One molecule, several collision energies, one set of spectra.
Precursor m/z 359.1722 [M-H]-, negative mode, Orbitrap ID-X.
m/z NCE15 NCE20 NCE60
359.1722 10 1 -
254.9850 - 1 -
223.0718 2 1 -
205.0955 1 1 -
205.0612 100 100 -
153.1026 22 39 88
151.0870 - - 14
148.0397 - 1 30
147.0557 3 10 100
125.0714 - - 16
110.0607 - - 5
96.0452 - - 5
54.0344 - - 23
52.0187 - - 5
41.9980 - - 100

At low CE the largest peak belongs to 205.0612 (C10H9N2O3-); by high CE, 147.0557 (C8H7N2O-) is largest.
{"fragments": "205.0612 C10H9N2O3-; 153.1026 C8H13N2O-; 151.0870 C8H11N2O-; 148.0397 C8H6NO2-; 147.0557 C8H7N2O-; 125.0714 C6H9N2O-; 54.0344 C3H4N-; 41.9980 CNO-", "formula": "C18H24N4O4", "smiles": "NC(=O)COc1cccc(CNC(=O)N2CCCC2C(=O)NC2CC2)c1"}
